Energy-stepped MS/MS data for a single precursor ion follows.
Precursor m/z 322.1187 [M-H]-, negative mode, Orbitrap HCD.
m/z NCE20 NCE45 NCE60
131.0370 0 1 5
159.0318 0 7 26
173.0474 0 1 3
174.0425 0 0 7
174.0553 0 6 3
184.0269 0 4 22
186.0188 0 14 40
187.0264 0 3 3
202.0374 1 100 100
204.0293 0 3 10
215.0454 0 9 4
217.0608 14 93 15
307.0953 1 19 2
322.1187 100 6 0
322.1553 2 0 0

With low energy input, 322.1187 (C18H16N3O3-) is the prominent product ion; with high energy input, 202.0374 (C10H6N2O3-) is.
1. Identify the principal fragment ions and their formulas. 307.0953 C17H13N3O3-; 217.0608 C11H9N2O3-; 202.0374 C10H6N2O3-; 186.0188 C10H4NO3-; 184.0269 C10H4N2O2-; 159.0318 C9H5NO2-
2. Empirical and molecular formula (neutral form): C18H17N3O3
3. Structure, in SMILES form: COc1ccc2c(=O)c(C(=O)NCCc3ccccn3)c[nH]c2c1
